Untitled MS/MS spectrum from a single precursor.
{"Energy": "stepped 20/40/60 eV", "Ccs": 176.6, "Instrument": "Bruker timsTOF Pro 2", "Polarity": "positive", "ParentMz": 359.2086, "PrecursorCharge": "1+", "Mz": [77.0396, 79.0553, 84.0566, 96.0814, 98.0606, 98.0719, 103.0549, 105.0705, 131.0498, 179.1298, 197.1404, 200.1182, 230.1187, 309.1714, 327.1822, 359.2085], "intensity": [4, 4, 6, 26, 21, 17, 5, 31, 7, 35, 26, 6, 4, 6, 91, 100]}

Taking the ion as [M+H]+, the neutral mass is 359.2086 - 1.0073 = 358.2013 Da.
Mass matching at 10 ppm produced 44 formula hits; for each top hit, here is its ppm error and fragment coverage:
C12H26N10OS +0.4 ppm, 91%
C16H27FN4O4 -0.9 ppm, 91%
C19H26N4O3 +2.3 ppm, 93%
C14H27ClN8O +4.7 ppm, 88%
C13H27N8O2P +5.2 ppm, 93%
Candidate C19H26N4O3 preferred (+2.3 ppm, RDBE 9); candidates such as C13H27N8O2P achieve the same coverage only with more heteroatom kinds.
Fragment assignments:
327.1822 C18H23N4O2+, loss of methanol (CH4O)
197.1404 C9H17N4O+, loss of C10H10O2
179.1298 C9H15N4+, loss of C10H12O3
105.0705 C8H9+, loss of C11H18N4O3
96.0814 C6H10N+, loss of C13H17N3O3
Annotation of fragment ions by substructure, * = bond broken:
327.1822 *Cc1cccc(CC(=O)N2CCCC(O)(Cc3nncn3C)C2)c1
197.1404 *N1CCCC(O)(Cc2nncn2C)C1
179.1298 *N1CCCC(*)(Cc2nncn2C)C1
105.0705 *Cc1cccc(C*)c1
The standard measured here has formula C19H26N4O3 and structure COCc1cccc(CC(=O)N2CCCC(O)(Cc3nncn3C)C2)c1.
